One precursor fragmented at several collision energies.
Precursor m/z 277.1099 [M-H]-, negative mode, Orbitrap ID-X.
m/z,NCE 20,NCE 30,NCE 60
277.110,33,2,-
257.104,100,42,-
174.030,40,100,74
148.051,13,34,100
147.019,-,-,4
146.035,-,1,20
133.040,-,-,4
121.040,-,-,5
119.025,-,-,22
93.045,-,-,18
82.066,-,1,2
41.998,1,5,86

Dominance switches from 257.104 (C13H13N4O2-) to 148.051 (C7H6N3O-) across the collision energy range.
Fragments: 257.104 C13H13N4O2-; 174.030 C8H4N3O2-; 148.051 C7H6N3O-; 146.035 C7H4N3O-; 119.025 C6H3N2O-; 93.045 C5H5N2-; 41.998 CNO-
Formula: C13H15FN4O2
Smiles: O=C1NCc2cc(NC(=O)N3CCCC(F)C3)cnc21
